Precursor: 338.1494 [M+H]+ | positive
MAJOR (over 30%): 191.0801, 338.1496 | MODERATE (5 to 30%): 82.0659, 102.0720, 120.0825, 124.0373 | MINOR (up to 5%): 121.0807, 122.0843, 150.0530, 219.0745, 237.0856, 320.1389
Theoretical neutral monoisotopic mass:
337.1413
Top-ranked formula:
C14H19F4N3O2
Proposed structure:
Cc1nn(CC(F)(F)F)c(C)c1CC(=O)N1CC(F)CC1CO
Which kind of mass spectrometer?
Bruker timsTOF Pro 2
Collision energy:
20/40/60 eV combined
CCS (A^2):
175.3
